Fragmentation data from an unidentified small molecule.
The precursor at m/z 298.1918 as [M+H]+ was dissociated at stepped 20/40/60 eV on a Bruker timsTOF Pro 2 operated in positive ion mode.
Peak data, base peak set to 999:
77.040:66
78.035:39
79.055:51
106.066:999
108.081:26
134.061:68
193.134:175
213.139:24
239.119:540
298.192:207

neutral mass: 297.1841
precursor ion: C18H24N3O+
fragments: 239.119 C15H15N2O+; 193.134 C11H17N2O+; 134.061 C8H8NO+; 106.066 C7H8N+; 78.035 C5H4N+; 77.040 C6H5+
diagnostic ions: 77.040 = phenyl
formula: C18H23N3O
rdbe: 9
groups: amide; aniline nitrogen; benzene ring; pyridine
smiles: Cc1cc(NCc2cccnc2C)ccc1C(=O)NC(C)C
